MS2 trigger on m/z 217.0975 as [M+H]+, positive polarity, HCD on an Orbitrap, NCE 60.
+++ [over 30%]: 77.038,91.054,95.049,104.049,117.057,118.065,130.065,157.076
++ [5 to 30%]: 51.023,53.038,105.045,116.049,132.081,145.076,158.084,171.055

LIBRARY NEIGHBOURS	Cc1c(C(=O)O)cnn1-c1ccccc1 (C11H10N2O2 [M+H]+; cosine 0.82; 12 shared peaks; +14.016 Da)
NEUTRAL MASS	216.0899
FORMULA	C12H12N2O2
DIAGNOSTIC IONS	77.038 = phenyl
SMILES	CCc1c(C(=O)O)cnn1-c1ccccc1
NAME	5-ethyl-1-phenyl-1H-pyrazole-4-carboxylic acid
